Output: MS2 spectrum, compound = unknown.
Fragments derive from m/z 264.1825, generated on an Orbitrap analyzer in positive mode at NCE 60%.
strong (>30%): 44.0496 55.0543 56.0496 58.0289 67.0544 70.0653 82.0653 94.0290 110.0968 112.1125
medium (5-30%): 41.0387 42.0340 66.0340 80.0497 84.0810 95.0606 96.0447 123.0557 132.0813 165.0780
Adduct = [M+H]+
Precursor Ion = C13H22N5O+
Fragments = 112.1125 C7H14N+, 110.0968 C7H12N+, 82.0653 C5H8N+, 70.0653 C4H8N+, 67.0544 C5H7+, 58.0289 C2H4NO+, 56.0496 C3H6N+, 55.0543 C4H7+
Formula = C13H21N5O
Rdbe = 6
Smiles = CNC(=O)c1ccc(N2CCC(CCN)CC2)nn1
